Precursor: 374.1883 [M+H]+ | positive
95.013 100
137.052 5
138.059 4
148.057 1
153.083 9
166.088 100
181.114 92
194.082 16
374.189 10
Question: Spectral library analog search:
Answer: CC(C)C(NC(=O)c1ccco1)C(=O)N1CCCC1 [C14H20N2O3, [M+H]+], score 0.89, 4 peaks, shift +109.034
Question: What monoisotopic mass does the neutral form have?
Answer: 373.1802
Question: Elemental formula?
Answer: C20H24FN3O3
Question: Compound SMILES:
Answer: c12cc(F)ccc1N(C)CCCN2C(=O)C(NC(=O)c1ccco1)C(C)C
Question: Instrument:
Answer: Bruker timsTOF Pro 2
Question: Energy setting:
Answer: 20/40/60 eV combined
Question: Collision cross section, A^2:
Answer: 184.2
